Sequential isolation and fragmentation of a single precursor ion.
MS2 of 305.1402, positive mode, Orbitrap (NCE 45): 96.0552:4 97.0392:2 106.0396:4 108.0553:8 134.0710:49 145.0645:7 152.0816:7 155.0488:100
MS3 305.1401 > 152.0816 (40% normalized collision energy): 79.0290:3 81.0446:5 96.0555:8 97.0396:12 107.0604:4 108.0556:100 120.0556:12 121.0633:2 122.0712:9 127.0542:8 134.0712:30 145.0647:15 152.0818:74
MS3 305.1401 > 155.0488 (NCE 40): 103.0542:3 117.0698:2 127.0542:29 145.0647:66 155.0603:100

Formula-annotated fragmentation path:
C18H17N4O+ -(C7H10N4)-> C11H7O+
Adduct: [M+H]+
Formula: C18H16N4O
Smiles: O=C(c1cccc2ccccc12)N1CC(Nc2ncccn2)C1
